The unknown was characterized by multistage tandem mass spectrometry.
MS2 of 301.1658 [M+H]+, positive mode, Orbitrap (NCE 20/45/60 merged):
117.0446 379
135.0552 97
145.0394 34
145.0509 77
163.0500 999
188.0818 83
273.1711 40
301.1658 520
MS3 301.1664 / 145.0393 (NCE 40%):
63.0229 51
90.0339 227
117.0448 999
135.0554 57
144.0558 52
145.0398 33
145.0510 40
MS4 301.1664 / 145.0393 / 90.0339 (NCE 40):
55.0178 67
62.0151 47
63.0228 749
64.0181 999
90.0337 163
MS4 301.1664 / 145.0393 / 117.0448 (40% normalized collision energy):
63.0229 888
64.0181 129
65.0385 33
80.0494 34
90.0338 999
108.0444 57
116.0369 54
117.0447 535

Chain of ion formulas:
C16H21N4O2+, minus C8H16N2O gives C8H5N2O+, minus C2HNO gives C6H4N+
C16H21N4O2+, minus C8H16N2O gives C8H5N2O+, minus CO gives C7H5N2+
formula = C16H20N4O2
smiles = CC(C)CC1C(=O)NCCN1C(=O)c1cc2cnccc2[nH]1
